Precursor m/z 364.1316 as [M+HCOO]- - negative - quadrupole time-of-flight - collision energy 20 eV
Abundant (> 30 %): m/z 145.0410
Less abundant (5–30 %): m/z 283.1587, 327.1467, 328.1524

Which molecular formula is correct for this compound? C16H18FN3O3. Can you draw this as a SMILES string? O=C(CCn1cnc2ccccc2c1=O)N1CC(F)CC1CO.
